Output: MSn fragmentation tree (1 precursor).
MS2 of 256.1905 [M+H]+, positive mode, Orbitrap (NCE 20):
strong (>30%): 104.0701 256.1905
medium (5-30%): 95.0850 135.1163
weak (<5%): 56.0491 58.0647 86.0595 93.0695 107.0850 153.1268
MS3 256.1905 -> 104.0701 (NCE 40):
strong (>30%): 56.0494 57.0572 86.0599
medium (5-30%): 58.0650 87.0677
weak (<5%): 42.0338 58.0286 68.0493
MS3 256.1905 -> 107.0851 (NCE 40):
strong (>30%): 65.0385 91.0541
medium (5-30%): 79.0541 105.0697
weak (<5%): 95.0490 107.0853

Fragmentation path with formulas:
C14H26NO3+ -(C10H16O)-> C4H10NO2+
C14H26NO3+ -(C6H15NO3)-> C8H11+
What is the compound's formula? C14H25NO3
Which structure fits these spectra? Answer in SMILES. C=C(C)C1CCC(C)(O)C([N+]2([O-])CCOCC2)C1
